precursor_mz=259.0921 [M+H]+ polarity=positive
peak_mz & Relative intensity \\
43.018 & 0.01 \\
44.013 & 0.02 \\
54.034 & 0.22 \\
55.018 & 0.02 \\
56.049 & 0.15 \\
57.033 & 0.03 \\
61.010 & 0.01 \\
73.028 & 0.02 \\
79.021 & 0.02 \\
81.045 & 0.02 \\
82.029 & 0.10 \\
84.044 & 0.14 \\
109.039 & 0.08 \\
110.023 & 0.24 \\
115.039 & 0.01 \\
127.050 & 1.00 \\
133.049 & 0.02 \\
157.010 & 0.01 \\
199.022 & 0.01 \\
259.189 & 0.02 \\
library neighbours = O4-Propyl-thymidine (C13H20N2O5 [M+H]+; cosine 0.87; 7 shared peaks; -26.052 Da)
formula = C10H14N2O6
neutral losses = C5H8O4 (an anhydropentose) to 127.050
name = 5-Methyluridine
smiles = Cc1cn(C2OC(CO)C(O)C2O)c(=O)[nH]c1=O
instrument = Orbitrap ID-X, MSn scans merged into one pseudo-MS2
collision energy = merged NCE 15/20/40/60
